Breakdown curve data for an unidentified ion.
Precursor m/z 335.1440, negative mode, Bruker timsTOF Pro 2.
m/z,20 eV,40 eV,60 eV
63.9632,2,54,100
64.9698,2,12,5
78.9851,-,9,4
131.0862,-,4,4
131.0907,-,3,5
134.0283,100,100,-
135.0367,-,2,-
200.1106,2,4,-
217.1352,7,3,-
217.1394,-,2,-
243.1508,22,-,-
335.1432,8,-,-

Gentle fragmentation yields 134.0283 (C4H8NO2S-) as the main ion, while stronger fragmentation makes 63.9632 (O2S-) the main ion.
Adduct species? [M-H]-. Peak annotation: 243.1508 C15H19N2O-, 134.0283 C4H8NO2S-, 64.9698 HO2S-, 63.9632 O2S-. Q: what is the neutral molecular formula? C17H24N2O3S. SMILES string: CC(NC(=O)N1CCS(=O)(=O)CC1)c1ccc2c(c1)CCCC2.
